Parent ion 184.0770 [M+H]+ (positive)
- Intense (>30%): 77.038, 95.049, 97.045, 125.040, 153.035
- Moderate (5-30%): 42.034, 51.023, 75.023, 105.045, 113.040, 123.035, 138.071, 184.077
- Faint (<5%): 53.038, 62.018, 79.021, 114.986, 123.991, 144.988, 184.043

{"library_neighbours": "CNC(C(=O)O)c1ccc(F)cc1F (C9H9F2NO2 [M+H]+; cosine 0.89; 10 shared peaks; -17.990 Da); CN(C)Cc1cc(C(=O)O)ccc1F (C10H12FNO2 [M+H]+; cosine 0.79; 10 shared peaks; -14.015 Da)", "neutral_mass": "183.0696", "formula": "C9H10FNO2", "precursor_ion": "C9H11FNO2+", "fragments": "153.035 C8H6FO2+; 138.071 C8H9FN+; 125.040 C7H6FO+; 97.045 C6H6F+; 77.038 C6H5+; 75.023 C6H3+; 42.034 C2H4N+", "smiles": "CNC(C(=O)O)c1ccc(F)cc1", "instrument": "Orbitrap ID-X, MSn scans merged into one pseudo-MS2", "collision_energy": "NCE 15/20/40/60 merged"}
